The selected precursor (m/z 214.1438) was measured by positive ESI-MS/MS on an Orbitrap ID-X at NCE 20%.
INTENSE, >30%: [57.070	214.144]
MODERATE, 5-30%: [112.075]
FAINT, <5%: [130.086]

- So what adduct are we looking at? [M+H]+
- Mass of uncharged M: 213.1365
- Proposed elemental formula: C11H19NO3
- For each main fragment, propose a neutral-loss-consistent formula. 130.086 C6H12NO2+; 112.075 C6H10NO+; 57.070 C4H9+
- Signature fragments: 57.070 = butyl cation
- So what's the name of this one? 1-(2,2-dimethylpropanoyl)piperidine-4-carboxylic acid
- Assigned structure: CC(C)(C)C(=O)N1CCC(C(=O)O)CC1
